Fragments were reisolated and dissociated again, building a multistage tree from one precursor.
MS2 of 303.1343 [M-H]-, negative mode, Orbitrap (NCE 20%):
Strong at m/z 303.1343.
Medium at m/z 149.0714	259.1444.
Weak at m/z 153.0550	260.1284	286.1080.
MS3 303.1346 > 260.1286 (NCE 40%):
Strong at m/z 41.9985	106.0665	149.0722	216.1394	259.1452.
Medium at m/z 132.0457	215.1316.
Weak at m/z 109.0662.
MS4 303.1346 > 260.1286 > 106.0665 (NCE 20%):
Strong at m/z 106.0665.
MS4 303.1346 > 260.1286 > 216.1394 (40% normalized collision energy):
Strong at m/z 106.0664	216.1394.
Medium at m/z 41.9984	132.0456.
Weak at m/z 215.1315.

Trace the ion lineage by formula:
C16H19N2O4- -(CHNO)-> C15H18NO3- -(C8H10O3)-> C7H8N-
C16H19N2O4- -(CHNO)-> C15H18NO3- -(CO2)-> C14H18NO-
Formula	C16H20N2O4
Smiles	NC(=O)Cc1ccc(NC(=O)C2CCCC(C(=O)O)C2)cc1
